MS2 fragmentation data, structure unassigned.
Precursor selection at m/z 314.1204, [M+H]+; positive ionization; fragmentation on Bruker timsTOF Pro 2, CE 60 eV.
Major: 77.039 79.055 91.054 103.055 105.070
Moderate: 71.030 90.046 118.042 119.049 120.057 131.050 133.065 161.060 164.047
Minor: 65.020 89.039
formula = C15H17F2NO4
smiles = O=C(NCCc1ccc(C(=O)O)cc1OC)C1C(C)C1(F)F
